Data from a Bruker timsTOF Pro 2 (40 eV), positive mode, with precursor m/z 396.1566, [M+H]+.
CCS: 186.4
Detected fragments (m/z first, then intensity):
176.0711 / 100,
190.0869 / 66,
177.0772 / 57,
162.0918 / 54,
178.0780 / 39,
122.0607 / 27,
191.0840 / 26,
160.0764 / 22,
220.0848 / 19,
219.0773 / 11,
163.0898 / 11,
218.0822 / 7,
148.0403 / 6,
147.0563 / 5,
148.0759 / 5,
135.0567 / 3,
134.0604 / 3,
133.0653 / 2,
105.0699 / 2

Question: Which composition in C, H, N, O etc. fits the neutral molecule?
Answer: C21H21N3O5
Question: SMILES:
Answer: CC1Oc2ccc(NC(=O)COc3ccc(N4CCCC4=O)cc3)cc2NC1=O
Question: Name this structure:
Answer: N-(2-methyl-3-oxo-3,4-dihydro-2H-1,4-benzoxazin-6-yl)-2-[4-(2-oxopyrrolidin-1-yl)phenoxy]acetamide
